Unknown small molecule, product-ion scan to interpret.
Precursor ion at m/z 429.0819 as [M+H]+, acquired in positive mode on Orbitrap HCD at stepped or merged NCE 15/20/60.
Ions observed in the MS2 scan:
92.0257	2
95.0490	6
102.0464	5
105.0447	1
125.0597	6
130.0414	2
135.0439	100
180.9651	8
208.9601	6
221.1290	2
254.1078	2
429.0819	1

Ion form [M+H]+; neutral M computed as 429.0819 - 1.0073 = 428.0746.
The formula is C21H21BrN2O3 (+2.5 ppm, RDBE 12).
Formulas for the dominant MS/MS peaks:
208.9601 C9H6BrO+, loss of C12H16N2O2
180.9651 C8H6Br+, loss of C13H16N2O3
135.0439 C8H7O2+, loss of C13H15BrN2O; methylenedioxybenzyl or methoxybenzoyl
102.0464 C8H6+, loss of C13H16BrN2O3
95.0490 C6H7O+, loss of C15H15BrN2O2
Substructure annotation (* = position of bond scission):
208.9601 *C(=O)C=Cc1ccc(Br)cc1
180.9651 *C=Cc1ccc(Br)cc1
135.0439 *C(=O)c1ccc(OC)cc1
102.0464 *C=Cc1ccc(*)cc1
All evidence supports C21H21BrN2O3 with the connectivity COc1ccc(C(=O)N2CCN(C(=O)C=Cc3ccc(Br)cc3)CC2)cc1.
